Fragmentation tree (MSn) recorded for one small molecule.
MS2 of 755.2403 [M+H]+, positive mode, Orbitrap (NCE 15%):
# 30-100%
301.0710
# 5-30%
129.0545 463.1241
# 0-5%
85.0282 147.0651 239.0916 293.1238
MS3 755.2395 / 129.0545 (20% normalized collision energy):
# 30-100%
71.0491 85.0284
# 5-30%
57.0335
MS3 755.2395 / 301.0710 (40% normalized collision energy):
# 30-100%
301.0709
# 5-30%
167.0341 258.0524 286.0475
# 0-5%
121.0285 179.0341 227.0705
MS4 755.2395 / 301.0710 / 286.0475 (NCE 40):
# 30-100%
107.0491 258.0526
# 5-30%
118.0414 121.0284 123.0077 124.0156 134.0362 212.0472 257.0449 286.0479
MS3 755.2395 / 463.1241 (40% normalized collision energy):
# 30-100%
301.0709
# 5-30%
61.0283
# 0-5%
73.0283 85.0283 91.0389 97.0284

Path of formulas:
C34H43O19+, minus C28H34O16 gives C6H9O3+
C34H43O19+, minus C18H30O13 gives C16H13O6+, minus CH3 gives C15H10O6+
C34H43O19+, minus C12H20O8 gives C22H23O11+
- Chemical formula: C34H42O19
- Any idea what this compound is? Oxytroflavoside G
- Identify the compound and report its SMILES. OC1C(O)C(C)OC(OCC2OC(Oc3c(-c4ccc(O)cc4)oc4cc(OC)cc(O)c4c3=O)C(OC3OC(C)C(O)C(O)C3O)C(O)C2O)C1O
